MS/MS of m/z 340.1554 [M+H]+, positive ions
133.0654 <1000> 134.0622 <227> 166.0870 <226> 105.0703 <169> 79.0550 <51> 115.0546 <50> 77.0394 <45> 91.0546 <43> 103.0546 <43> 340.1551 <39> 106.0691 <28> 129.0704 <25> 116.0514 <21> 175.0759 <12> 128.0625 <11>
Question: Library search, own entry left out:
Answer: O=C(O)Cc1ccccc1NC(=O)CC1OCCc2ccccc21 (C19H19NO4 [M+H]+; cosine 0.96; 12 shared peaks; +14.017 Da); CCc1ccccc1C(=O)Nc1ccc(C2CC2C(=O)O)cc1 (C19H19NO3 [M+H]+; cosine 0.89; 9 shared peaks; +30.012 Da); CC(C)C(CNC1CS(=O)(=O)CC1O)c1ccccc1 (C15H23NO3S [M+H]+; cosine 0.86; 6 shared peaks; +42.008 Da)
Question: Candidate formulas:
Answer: C11H23FN5O4P (+2.8 ppm), C20H21NO4 (+3.1 ppm), C12H25N3O6S (+5.1 ppm); 45 CHNOPSFCl formulas within 10 ppm
Question: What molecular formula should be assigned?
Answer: C20H21NO4
Question: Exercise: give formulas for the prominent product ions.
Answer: 166.0870 C9H12NO2+, 134.0622 C8H8NO+, 133.0654 C9H9O+, 105.0703 C8H9+, 79.0550 C6H7+
Question: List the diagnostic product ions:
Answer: 91.0546 = benzyl/tropylium, 77.0394 = phenyl
Question: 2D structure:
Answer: CN(C(=O)CC1OCCc2ccccc21)c1ccccc1C(=O)OC
Question: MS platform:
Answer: Bruker timsTOF Pro 2
Question: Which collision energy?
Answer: stepped 20/40/60 eV
Question: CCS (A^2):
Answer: 174.7
